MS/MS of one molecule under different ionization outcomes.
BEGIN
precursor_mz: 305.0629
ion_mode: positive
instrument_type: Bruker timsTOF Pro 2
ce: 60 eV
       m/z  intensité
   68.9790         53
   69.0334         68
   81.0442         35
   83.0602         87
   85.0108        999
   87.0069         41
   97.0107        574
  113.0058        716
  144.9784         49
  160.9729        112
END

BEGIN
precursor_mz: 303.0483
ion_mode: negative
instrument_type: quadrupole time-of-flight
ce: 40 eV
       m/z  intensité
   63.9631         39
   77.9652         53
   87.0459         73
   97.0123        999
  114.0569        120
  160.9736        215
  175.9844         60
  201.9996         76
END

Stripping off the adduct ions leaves 304.0556 from 305.0629 as [M+H]+, 304.0556 from 303.0483 as [M-H]-.
{"formula": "C11H16N2O4S2", "fragments": "from the [M+H]+ precursor, 160.9729 C5H5O2S2+; 97.0107 C5H5S+; 85.0108 C4H5S+; 83.0602 C4H7N2+; 69.0334 C4H5O+", "smiles": "COCC(=O)NC1CN(S(=O)(=O)c2ccc(C)s2)C1", "name": "2-methoxy-N-{1-[(5-methylthiophen-2-yl)sulfonyl]azetidin-3-yl}acetamide"}
